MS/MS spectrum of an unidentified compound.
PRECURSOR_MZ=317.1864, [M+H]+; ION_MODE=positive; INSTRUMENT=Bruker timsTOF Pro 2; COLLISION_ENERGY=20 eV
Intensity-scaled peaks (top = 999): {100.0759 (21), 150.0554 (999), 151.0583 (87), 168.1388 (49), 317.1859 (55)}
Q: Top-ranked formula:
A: C18H24N2O3
Q: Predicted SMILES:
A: C1(C)(C)C(C=C(C)C)C1C(=O)NC(Cc1ccncc1)C(=O)O
